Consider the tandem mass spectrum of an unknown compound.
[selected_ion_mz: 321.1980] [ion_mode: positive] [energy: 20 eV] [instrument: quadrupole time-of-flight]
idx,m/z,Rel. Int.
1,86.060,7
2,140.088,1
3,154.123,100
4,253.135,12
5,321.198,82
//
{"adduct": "[M+H]+", "formula": "C18H25FN2O2", "smiles": "O=C(NCCc1cccc(F)c1)C1COCCN1C1CCCC1"}
